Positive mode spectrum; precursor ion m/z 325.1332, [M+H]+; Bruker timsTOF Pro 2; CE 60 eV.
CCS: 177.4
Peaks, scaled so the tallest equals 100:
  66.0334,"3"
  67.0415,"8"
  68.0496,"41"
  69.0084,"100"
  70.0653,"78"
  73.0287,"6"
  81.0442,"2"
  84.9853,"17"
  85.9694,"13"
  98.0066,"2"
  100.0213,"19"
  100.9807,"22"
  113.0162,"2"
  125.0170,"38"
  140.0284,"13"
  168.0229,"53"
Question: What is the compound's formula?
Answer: C14H20N4O3S
Question: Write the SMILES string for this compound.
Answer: CCOC(=O)CCN(C(=O)Nc1nnc(C2CC2)s1)C1CC1
